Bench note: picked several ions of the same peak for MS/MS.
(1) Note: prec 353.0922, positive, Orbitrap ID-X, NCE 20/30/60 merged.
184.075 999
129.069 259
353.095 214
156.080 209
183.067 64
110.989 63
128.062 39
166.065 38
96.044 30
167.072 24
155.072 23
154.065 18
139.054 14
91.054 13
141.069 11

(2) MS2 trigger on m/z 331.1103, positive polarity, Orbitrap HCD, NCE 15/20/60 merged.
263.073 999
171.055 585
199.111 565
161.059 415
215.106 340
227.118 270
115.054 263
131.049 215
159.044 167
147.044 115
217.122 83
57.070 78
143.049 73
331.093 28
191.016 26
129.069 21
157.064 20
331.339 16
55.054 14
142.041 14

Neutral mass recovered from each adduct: 330.1030 from 353.0922 as [M+Na]+, 330.1030 from 331.1103 as [M+H]+.
Q: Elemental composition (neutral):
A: C17H18N2O3S
Q: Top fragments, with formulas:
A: from the [M+H]+ precursor, 263.073 C14H15O3S+, 115.054 C9H7+, 57.070 C4H9+
Q: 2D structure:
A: CCCCOc1ccc2cc(S(=O)(=O)n3cccn3)ccc2c1
